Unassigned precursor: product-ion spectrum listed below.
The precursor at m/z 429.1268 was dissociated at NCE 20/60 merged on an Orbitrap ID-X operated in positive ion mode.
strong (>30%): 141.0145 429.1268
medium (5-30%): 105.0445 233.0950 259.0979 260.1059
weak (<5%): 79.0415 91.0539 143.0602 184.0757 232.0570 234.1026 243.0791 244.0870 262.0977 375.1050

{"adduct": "[M+H]+", "neutral_mass": "428.1197", "precursor_ion": "C23H15F2N6O+", "formula": "C23H14F2N6O", "rdbe": "19", "smiles": "O=C(Nc1cccc(-c2ccc3nnc(-c4ccncc4)n3n2)c1)c1c(F)cccc1F"}
